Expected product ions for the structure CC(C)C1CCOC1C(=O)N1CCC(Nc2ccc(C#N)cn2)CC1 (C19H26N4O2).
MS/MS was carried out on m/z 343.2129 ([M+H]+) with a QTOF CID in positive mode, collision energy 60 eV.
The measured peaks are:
m/z:
185.071 157.076 144.045 142.053 130.066 129.068 128.061 127.055 116.050 113.096 104.050 95.086 89.039 83.086 77.039 67.055
relative abundance:
100 11 20 23 17 12 31 11 69 9 18 20 30 53 39 11
assignment:
[C11H9N2O+] [C10H9N2+] - [C9H6N2+] [C9H8N+] - - - [C8H6N+] [C7H13O+] [C7H6N+] [C7H11+] - [C6H11+] [C6H5+] [C5H7+]
CCS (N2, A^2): 186.5
